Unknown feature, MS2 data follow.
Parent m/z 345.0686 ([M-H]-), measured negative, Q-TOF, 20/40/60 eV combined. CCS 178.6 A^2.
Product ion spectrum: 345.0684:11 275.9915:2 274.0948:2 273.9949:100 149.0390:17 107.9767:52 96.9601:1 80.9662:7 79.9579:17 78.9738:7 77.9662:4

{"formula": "C14H19ClN2O4S", "smiles": "O=C(O)C(CNS(=O)(=O)N1CCCC1)Cc1cccc(Cl)c1", "name": "2-[(3-chlorophenyl)methyl]-3-[(pyrrolidine-1-sulfonyl)amino]propanoic acid"}
